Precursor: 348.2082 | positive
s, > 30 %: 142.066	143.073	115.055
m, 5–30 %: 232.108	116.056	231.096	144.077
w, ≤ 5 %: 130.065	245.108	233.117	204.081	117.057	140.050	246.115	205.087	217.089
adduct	[M+H]+
formula	C22H25N3O
rdbe	12
smiles	Cc1ccc(NCc2cnc3ccccc3c2)cc1C(=O)N(C)C(C)C
instrument	Bruker timsTOF Pro 2
collision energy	60 eV
ccs	181.3
